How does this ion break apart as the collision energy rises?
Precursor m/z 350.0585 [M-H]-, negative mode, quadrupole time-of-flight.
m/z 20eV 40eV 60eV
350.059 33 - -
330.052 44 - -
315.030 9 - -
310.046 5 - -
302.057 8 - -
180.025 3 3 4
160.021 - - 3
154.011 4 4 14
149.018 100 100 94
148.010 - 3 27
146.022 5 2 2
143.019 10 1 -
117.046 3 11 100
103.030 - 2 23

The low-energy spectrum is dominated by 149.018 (C7H5N2S-), the high-energy spectrum by 117.046 (C7H5N2-).
Question: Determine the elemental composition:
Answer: C16H12F3N3OS
Question: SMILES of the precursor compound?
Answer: CC(Sc1ncc2ccccn12)C(=O)Nc1ccc(F)c(F)c1F
Question: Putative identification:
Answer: 2-{imidazo[1,5-a]pyridin-3-ylsulfanyl}-N-(2,3,4-trifluorophenyl)propanamide
